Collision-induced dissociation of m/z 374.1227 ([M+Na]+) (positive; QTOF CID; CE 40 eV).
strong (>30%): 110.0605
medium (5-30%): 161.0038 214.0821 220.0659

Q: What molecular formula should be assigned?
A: C18H17N5O3
Q: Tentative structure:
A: O=C(c1ccccc1)N1CCC(Cn2c(-c3cnccn3)noc2=O)C1
Q: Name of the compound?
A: 4-[(1-benzoylpyrrolidin-3-yl)methyl]-3-(pyrazin-2-yl)-4,5-dihydro-1,2,4-oxadiazol-5-one
